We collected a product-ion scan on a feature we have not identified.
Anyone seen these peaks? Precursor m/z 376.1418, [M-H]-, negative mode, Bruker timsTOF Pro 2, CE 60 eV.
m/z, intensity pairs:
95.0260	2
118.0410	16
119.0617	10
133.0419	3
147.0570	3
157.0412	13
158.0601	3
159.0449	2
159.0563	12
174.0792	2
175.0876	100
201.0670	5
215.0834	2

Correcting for [M-H]-, the parent compound comes out at 376.1418 + 1.0073 = 377.1491 Da.
91 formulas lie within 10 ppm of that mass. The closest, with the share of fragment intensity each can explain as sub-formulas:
C20H19N5O3 +0.8 ppm, 100%
C17H20FN5O4 -2.3 ppm, 100%
C15H20ClN9O +3.0 ppm, 100%
C14H20N9O2P +3.5 ppm, 100%
C18H24N3O4P -3.6 ppm, 100%
Coverage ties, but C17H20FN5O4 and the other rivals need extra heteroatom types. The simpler C20H19N5O3 is right (+0.8 ppm; RDBE 14).
Explaining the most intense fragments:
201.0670 C11H9N2O2-, loss of C9H9N3O
175.0876 C10H11N2O-, loss of C10H7N3O2
159.0563 C9H7N2O-, loss of C11H11N3O2
157.0412 C9H5N2O-, loss of C11H13N3O2
133.0419 C7H5N2O-, loss of C13H13N3O2
119.0617 C7H7N2-, loss of C13H11N3O3
118.0410 C6H4N3-, loss of C14H14N2O3
Give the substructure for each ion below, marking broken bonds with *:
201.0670 *C(=O)Nc1ccc2c(c1)CCCC(=O)N2
175.0876 *Nc1ccc2c(c1)CCCC(=O)N2
The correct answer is N-(2-oxo-2,3,4,5-tetrahydro-1H-1-benzazepin-7-yl)-3-[3-(pyridin-2-yl)-1,2,4-oxadiazol-5-yl]propanamide, C20H19N5O3, SMILES O=C(CCc1nc(-c2ccccn2)no1)Nc1ccc2c(c1)CCCC(=O)N2.
